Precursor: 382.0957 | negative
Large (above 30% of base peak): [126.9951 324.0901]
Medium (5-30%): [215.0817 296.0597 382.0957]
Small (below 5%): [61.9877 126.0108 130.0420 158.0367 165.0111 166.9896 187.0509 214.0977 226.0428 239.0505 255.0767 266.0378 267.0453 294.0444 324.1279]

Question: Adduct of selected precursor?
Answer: [M-H]-
Question: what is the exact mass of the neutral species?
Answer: 383.1037
Question: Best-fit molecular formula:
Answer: C20H18ClN3O3
Question: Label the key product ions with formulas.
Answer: 324.0901 C18H15ClN3O-, 126.9951 C6H4ClO-
Question: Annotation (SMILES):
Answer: CCOc1ccc(-c2cccc(NC(=O)COc3ccc(Cl)cc3)c2)nn1
Question: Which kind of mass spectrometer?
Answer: Orbitrap ID-X
Question: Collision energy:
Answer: stepped or merged NCE 20/30/60
